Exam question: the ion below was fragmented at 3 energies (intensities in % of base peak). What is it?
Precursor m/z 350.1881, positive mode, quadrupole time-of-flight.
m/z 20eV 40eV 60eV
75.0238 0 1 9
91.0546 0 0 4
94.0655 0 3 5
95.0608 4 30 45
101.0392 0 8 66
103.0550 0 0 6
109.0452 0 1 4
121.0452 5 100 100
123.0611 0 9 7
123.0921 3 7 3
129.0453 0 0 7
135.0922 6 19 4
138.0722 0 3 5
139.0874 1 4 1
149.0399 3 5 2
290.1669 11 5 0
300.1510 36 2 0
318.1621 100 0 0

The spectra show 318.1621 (C17H21FN3O2+) as the strongest signal at low energy, with 121.0452 (C8H6F+) taking its place at high energy.
What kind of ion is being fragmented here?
[M+H]+
Formula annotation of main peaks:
318.1621 C17H21FN3O2+; 300.1510 C17H19FN3O+; 290.1669 C16H21FN3O+; 135.0922 C8H11N2+; 121.0452 C8H6F+; 95.0608 C5H7N2+
Formula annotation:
C18H24FN3O3
Resolved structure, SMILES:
COC(C)(C(=O)NCC(CO)Cc1cnn(C)c1)c1ccccc1F
